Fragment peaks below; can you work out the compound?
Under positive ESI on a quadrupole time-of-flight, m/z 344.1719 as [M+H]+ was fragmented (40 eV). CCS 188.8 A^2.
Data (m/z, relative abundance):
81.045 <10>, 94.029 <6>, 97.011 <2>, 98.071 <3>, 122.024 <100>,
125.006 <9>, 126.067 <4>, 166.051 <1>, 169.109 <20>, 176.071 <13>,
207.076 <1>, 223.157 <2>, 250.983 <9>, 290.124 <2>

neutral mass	343.1644
precursor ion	C17H22N5O3+
fragments	176.071 C10H10NO2+; 169.109 C7H13N4O+; 122.024 C6H4NO2+
formula	C17H21N5O3
rdbe	10
groups	amide, pyridine, morpholine
smiles	Cc1n[nH]c(C2CN(C(=O)c3ccc(OCC4CC4)nc3)CCO2)n1
